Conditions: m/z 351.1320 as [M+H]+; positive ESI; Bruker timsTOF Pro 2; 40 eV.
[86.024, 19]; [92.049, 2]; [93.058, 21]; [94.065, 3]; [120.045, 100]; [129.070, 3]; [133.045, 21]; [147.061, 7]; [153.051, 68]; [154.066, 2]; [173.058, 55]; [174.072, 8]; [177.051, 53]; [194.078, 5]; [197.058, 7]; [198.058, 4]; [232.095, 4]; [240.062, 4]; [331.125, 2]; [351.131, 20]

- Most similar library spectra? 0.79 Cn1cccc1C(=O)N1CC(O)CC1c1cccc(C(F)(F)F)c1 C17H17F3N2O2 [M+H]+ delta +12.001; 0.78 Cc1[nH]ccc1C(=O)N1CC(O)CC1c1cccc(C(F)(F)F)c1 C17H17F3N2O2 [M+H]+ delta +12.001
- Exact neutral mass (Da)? 350.1242
- State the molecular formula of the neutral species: C18H17F3N2O2
- Proposed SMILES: C(=O)(Cc1ccncc1)N1CC(O)CC1c1ccccc1C(F)(F)F
